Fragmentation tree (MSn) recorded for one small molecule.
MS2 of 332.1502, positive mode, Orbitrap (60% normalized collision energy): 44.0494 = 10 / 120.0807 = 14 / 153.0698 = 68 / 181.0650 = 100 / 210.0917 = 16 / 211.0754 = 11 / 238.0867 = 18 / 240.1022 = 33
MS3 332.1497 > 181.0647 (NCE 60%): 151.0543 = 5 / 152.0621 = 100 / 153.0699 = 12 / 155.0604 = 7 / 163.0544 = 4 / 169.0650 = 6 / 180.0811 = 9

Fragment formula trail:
C18H22NO5+ -(C5H13NO4)-> C13H9O+
adduct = [M+H]+
formula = C18H21NO5
class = Alkaloids and derivatives > Amaryllidaceae alkaloids > Tazettine-type amaryllidaceae alkaloids
name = Tazettine
smiles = COC1C=CC23c4cc5c(cc4COC2(O)CN(C)C3C1)OCO5
